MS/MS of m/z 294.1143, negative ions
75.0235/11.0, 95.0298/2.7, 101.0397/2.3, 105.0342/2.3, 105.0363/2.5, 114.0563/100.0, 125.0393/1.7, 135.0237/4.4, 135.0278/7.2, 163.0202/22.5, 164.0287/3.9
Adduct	[M-H]-
Candidate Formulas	C15H18FNO4 (-1.4 ppm), C10H21N3O5S (+4.7 ppm), C8H18ClF4N5 (+9.8 ppm); 29 CHNOPSFCl formulas within 10 ppm
Formula	C15H18FNO4
Fragments	164.0287 C9H5FO2-, 163.0202 C9H4FO2-, 114.0563 C5H8NO2-, 75.0235 C6H3-
Smiles	COc1cccc(CCC(=O)N2CCCC2C(=O)O)c1F
Name	(2S)-1-[3-(2-fluoro-3-methoxyphenyl)propanoyl]pyrrolidine-2-carboxylic acid
Instrument	Bruker timsTOF Pro 2
Collision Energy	60 eV
Ccs	170.3
